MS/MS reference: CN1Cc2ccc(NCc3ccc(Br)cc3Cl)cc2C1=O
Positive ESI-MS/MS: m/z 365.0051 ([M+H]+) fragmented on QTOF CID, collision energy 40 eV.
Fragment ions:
ms2 = {365.0065: 10, 321.9620: 6, 309.9810: 16, 307.9860: 8, 202.9268: 77, 175.0868: 8, 162.0797: 100, 161.0708: 12, 135.0684: 10}
